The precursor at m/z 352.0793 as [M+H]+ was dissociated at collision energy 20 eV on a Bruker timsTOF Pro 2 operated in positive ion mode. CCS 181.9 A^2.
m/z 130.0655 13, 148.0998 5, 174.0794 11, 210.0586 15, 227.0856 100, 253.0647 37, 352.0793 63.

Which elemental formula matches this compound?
C15H17N3O3S2
Key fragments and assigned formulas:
253.0647 C11H13N2O3S+, 227.0856 C10H15N2O2S+, 210.0586 C10H12NO2S+, 174.0794 C10H10N2O+, 130.0655 C9H8N+
Which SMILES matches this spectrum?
CS(=O)(=O)Nc1cccc2c1CCN(C(=O)Nc1ccsc1)C2
